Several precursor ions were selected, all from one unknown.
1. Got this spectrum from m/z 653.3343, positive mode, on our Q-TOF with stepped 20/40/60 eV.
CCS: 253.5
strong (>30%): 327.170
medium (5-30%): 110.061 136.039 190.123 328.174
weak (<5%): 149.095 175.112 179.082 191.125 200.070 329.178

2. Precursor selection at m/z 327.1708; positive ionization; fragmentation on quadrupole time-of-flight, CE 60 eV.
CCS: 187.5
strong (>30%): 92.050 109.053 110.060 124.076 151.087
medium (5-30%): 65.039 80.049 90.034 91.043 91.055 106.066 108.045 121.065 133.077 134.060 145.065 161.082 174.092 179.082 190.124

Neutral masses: 326.1635 from 653.3343 as [2M+H]+, 326.1635 from 327.1708 as [M+H]+.
1. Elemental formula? C19H22N2O3
2. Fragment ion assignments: from the [2M+H]+ precursor, 327.170 C19H23N2O3+, 190.123 C12H16NO+, 179.082 C9H11N2O2+, 136.039 C7H6NO2+, 110.061 C6H8NO+
3. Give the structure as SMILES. COc1ccc2c(c1)CC(C)N(C(=O)c1cc(C)nc(O)c1)C2C
